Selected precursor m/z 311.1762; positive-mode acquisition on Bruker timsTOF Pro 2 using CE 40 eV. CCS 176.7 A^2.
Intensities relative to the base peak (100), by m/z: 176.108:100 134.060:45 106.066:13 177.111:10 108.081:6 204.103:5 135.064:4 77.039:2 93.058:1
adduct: [M+H]+
formula: C19H22N2O2
groups: amide, benzene ring
smiles: CN(C(=O)CCCC(=O)N(C)c1ccccc1)c1ccccc1
name: N,N'-dimethyl-N,N'-diphenylpentanediamide
